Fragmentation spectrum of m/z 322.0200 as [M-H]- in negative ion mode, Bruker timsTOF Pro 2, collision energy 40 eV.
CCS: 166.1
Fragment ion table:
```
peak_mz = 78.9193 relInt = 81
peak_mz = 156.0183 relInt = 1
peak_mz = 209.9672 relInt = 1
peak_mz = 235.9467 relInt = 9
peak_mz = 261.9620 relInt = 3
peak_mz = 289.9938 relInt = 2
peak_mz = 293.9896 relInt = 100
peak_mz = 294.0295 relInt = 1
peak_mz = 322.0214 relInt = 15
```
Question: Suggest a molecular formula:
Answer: C13H14BrN3O2
Question: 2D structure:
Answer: n12cccc(Br)c1ncc2NC(=O)C1(OC)CCC1
Question: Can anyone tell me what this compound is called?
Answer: N-{8-bromoimidazo[1,2-a]pyridin-3-yl}-1-methoxycyclobutane-1-carboxamide
